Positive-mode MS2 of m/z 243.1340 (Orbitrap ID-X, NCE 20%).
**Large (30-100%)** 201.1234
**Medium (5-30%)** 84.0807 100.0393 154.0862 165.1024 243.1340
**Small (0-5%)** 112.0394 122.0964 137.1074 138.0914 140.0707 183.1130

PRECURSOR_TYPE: [M+H]+. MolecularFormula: C11H18N2O4. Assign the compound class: Carboxylic acid derivatives. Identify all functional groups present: amide; imide. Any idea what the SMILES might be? CC(=O)N(O)CCCCCN1C(=O)CCC1=O. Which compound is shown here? UNII-73HDP58ZFK.
